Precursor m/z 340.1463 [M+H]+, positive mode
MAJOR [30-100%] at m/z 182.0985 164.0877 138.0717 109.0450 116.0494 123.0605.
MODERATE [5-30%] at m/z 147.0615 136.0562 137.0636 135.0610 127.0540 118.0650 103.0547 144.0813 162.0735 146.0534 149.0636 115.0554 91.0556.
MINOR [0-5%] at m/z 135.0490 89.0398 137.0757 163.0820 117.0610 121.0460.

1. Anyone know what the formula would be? C19H18FN3O2
2. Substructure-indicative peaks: 109.0450 = fluorobenzyl
3. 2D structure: c1(CNC(=O)N2CCOC(c3cccc(F)c3)C2)cccc(C#N)c1
4. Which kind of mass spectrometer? Bruker timsTOF Pro 2
5. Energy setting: 40 eV
6. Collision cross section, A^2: 181.3
